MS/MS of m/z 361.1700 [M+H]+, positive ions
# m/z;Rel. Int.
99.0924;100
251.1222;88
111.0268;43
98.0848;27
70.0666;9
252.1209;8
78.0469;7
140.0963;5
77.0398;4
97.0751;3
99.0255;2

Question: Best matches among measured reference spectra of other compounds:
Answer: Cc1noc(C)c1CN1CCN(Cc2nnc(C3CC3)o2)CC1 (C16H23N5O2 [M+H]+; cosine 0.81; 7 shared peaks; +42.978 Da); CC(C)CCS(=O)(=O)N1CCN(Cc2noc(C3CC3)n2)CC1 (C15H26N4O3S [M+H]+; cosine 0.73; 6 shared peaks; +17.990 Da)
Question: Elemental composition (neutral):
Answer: C18H24N4O2S
Question: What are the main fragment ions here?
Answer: 251.1222 C13H19N2OS+; 140.0963 C7H12N2O+; 111.0268 C6H7S+; 99.0924 C5H11N2+; 98.0848 C5H10N2+; 70.0666 C4H8N+
Question: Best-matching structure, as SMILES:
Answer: Cc1ccc(CCC(=O)N2CCN(C)C(c3nc(C4CC4)no3)C2)s1
Question: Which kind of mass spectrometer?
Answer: Bruker timsTOF Pro 2
Question: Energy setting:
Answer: stepped 20/40/60 eV
Question: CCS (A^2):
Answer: 189.2
